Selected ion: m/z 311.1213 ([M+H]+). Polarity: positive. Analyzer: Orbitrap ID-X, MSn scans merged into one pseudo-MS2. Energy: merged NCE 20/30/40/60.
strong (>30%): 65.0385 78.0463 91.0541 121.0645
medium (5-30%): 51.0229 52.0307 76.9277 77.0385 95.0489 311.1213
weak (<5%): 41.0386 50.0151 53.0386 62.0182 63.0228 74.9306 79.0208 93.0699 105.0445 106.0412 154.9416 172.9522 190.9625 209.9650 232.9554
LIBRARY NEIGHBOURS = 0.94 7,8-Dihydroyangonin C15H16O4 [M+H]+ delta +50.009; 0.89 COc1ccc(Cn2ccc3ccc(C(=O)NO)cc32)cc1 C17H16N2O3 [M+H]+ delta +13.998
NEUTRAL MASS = 310.1140
FORMULA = C18H18N2OS
PRECURSOR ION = C18H19N2OS+
GROUPS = methoxy, nitrile, thioether, benzene ring, pyridine
SMILES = COc1cccc(CSc2nc3c(cc2C#N)CCCC3)c1
